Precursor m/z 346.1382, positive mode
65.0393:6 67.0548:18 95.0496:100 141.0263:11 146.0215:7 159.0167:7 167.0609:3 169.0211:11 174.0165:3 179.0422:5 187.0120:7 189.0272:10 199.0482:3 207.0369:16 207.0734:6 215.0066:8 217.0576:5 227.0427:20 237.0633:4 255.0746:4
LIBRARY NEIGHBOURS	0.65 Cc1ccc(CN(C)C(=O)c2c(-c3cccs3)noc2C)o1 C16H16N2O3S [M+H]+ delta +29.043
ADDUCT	[M+H]+
CANDIDATE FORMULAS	C18H20FN3OS (-0.5 ppm), C12H28ClN3O2S2 (-0.6 ppm), C15H18F3N3O3 (+2.6 ppm), C16H25FNO2PS (-5.3 ppm); 67 CHNOPSFCl formulas within 10 ppm
FORMULA	C15H18F3N3O3
FRAGMENTS	227.0427 C10H6F3N2O+; 207.0369 C10H5F2N2O+; 169.0211 C7H3F2N2O+; 95.0496 C6H7O+; 67.0548 C5H7+
GROUPS	ester, amide, methoxy, pyridine, trifluoromethyl
SMILES	CNC(=O)C1CCCC1Nc1nc(C(F)(F)F)ccc1C(=O)OC
INSTRUMENT	Bruker timsTOF Pro 2
COLLISION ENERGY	60 eV
CCS	171.9
